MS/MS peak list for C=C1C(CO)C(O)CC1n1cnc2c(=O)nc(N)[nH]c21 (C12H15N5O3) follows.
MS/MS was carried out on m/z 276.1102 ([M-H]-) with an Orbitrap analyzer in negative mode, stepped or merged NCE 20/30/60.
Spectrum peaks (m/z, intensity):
106.028;42 "C4H2N4-"
126.031;20
133.015;39 "C5HN4O-"
149.034;27 "C5H3N5O-"
150.041;100 "C5H4N5O-"
228.088;46 "C11H10N5O-"
246.099;92 "C11H12N5O2-"
276.109;88 "C12H14N5O3-"
